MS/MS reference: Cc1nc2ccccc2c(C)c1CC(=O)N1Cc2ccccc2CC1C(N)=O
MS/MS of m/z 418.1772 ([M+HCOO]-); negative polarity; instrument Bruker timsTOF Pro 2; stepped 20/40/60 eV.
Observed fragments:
170.098	999
175.087	37
196.077	154
201.067	536
372.171	58
Ion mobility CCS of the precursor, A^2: 204.5
